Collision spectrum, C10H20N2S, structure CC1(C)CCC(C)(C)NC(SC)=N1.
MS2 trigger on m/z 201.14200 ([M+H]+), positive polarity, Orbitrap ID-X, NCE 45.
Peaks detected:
41.03848 | 47 [C3H5+]
43.02894 | 210 [CH3N2+]
55.05401 | 133 [C4H7+]
69.06957 | 678 [C5H9+]
74.00560 | 191 [C2H4NS+]
91.03214 | 999 [C2H7N2S+]
111.11653 | 60 [C8H15+]
201.14192 | 31 [C10H21N2S+]
